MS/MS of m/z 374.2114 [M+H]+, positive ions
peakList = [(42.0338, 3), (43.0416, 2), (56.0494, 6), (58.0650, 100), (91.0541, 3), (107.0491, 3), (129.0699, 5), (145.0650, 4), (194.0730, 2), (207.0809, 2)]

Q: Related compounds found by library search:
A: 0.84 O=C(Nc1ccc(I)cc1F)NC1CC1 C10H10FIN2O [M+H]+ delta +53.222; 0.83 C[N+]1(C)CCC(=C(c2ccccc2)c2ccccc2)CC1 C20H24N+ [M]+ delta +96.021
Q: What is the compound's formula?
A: C25H27NO2
Q: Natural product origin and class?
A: Shikimates and Phenylpropanoids > Flavonoids > Chalcones
Q: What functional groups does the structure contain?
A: phenol; secondary amine; benzene ring
Q: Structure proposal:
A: N(C)CCOc1ccc(C(=C(CC)c2ccccc2)c2ccc(O)cc2)cc1
Q: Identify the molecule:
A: Endoxifen
Q: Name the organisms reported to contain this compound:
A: Homo sapiens
Q: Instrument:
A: Orbitrap ID-X
Q: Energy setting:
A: 60% (normalized)
